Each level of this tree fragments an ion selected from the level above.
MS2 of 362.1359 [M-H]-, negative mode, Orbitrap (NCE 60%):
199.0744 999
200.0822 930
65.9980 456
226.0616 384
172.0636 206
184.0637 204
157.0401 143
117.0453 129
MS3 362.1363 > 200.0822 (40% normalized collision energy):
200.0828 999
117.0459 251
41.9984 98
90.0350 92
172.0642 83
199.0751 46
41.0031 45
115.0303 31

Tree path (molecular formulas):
C18H16N7O2- -(C7H6N4O)-> C11H10N3O-
Question: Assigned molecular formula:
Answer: C18H17N7O2
Question: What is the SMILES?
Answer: Cc1cc(=O)[nH]c(-c2cccc(NC(=O)c3cn(CCCC#N)nn3)c2)n1
